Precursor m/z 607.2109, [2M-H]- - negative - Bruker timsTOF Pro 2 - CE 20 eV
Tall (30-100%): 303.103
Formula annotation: C12H20N2O5S.
